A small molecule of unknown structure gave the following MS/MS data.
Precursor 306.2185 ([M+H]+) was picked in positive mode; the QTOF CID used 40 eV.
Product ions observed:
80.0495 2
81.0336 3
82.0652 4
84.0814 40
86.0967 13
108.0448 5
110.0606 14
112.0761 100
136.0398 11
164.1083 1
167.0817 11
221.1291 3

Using [M+H]+, the arithmetic 306.2185 - 1.0073 gives 305.2112 Da for M.
9 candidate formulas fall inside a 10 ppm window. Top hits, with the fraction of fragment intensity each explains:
C14H28FN3O3 -0.8 ppm, 76%
C17H27N3O2 +2.9 ppm, 94%
C10H24FN9O +8.0 ppm, 85%
Fragments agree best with C17H27N3O2, which has 6 rings plus double bonds and a +2.9 ppm error.
Key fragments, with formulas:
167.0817 C8H11N2O2+, loss of C9H17N
136.0398 C7H6NO2+, loss of C10H22N2
112.0761 C6H10NO+, loss of C11H18N2O
110.0606 C6H8NO+, loss of C11H20N2O
108.0448 C6H6NO+, loss of C11H22N2O
86.0967 C5H12N+, loss of C12H16N2O2
84.0814 C5H10N+, loss of C12H18N2O2; tetrahydropyridinium (piperidine type)
82.0652 C5H8N+, loss of C12H20N2O2
81.0336 C5H5O+, loss of C12H23N3O
On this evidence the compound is 3-cyclobutyl-1-[2-(furan-2-yl)-2-(piperidin-1-yl)ethyl]-3-methylurea (C17H27N3O2), SMILES CN(C(=O)NCC(c1ccco1)N1CCCCC1)C1CCC1.
Some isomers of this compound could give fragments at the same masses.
